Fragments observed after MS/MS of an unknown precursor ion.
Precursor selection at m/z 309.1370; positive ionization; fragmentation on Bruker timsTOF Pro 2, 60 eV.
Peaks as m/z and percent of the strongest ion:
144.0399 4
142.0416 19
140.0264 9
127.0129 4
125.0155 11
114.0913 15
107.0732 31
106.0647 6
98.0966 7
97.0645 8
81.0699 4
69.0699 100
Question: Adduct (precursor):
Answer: [M+H]+
Question: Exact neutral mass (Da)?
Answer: 308.1292
Question: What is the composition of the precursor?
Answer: C16H22ClN2O2+
Question: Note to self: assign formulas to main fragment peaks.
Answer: 142.0416 C7H9ClN+; 140.0264 C7H7ClN+; 125.0155 C7H6Cl+; 114.0913 C6H12NO+; 107.0732 C7H9N+; 98.0966 C6H12N+; 97.0645 C6H9O+; 69.0699 C5H9+
Question: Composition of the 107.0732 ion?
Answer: C7H9N+
Question: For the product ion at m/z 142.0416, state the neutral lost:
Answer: C9H13NO2
Question: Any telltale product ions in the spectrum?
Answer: 125.0155 = chlorobenzyl
Question: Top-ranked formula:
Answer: C16H21ClN2O2
Question: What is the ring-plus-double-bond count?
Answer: 7
Question: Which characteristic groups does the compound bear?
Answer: amide, benzene ring, aryl chloride
Question: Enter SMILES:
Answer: Cc1ccc(NC(=O)CCNC(=O)C2CCCC2)cc1Cl
